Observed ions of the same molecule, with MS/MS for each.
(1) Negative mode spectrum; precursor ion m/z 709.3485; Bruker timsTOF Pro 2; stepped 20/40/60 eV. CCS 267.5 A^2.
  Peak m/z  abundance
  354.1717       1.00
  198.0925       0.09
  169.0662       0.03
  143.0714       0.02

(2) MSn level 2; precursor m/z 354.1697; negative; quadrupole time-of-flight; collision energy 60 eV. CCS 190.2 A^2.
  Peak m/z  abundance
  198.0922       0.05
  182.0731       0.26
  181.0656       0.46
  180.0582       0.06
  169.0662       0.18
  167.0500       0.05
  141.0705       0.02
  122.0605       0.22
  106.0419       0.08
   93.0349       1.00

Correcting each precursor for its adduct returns 355.1779 from 709.3485 as [2M-H]-, 355.1770 from 354.1697 as [M-H]-.
{"formula": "C21H25NO4", "fragments": "from the [2M-H]- precursor, 354.1717 C21H24NO4-, 198.0925 C13H12NO-", "smiles": "O=C(O)C(CNCc1cccc(Oc2ccccc2)c1)C1CCOCC1"}
